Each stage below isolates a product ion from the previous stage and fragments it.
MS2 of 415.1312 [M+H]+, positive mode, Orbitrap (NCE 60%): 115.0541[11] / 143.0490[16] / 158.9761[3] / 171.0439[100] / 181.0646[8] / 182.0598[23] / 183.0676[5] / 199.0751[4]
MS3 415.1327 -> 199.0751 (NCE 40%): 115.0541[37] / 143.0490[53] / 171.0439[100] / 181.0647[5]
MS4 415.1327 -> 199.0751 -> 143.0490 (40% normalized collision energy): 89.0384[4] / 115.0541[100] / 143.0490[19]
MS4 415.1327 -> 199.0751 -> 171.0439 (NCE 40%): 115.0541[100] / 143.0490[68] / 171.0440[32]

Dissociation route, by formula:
C21H23N2O5S+ -(C8H12N2O3S)-> C13H11O2+ -(C3H4O)-> C10H7O+
C21H23N2O5S+ -(C8H12N2O3S)-> C13H11O2+ -(C2H4)-> C11H7O2+
1. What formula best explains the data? C21H22N2O5S
2. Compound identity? nafcillin
3. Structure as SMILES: c1cccc2c(C(=O)NC3C(=O)N4C3SC(C)(C)C4C(=O)O)c(OCC)ccc12
